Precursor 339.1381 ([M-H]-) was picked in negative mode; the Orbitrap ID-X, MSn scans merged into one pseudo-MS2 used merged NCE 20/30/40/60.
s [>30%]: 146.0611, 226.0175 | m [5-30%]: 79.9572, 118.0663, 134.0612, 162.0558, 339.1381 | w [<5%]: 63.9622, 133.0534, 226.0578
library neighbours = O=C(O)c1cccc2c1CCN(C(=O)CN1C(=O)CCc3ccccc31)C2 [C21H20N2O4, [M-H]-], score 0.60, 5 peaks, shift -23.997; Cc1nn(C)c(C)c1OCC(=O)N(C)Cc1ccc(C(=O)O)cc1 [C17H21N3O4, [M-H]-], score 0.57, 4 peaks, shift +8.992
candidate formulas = C9H19ClF2N10 (+0.9 ppm), C16H24N2O4S (-0.9 ppm), C16H22ClFN4O (-3.6 ppm), C16H27ClF2OS (+4.3 ppm); 31 CHNOPSFCl formulas within 5 ppm
formula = C16H24N2O4S
fragments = 226.0175 C9H8NO4S-, 146.0611 C9H8NO-, 118.0663 C8H8N-
groups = carboxylic acid; aniline nitrogen; sulfonamide; benzene ring
smiles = CN(C1CCCCC1)S(=O)(=O)Nc1cccc(CCC(=O)O)c1
